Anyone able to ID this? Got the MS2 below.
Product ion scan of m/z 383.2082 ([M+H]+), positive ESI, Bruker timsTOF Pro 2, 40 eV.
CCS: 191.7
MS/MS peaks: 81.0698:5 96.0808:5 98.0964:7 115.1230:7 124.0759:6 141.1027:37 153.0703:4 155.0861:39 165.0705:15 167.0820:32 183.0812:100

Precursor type [M+H]+; M(neutral) = 383.2082 - 1.0073 = 382.2009 Da.
60 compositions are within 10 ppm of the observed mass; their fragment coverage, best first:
C21H26N4O3 +1.1 ppm, 100%
C11H24F2N10O3 +2.2 ppm, 94%
C15H27N8O2P +3.8 ppm, 94%
Formula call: C21H26N4O3 | +1.1 ppm | RDBE 11
Interpreting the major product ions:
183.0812 C13H11O+, loss of C8H16N4O2
167.0820 C8H11N2O2+, loss of C13H16N2O
165.0705 C13H9+, loss of C8H18N4O3
155.0861 C12H11+, loss of C9H16N4O3
141.1027 C7H13N2O+, loss of C14H14N2O2
ID: NC(=O)NCC1CCCN(C(=O)NCc2ccccc2Oc2ccccc2)C1  FORMULA: C21H26N4O3
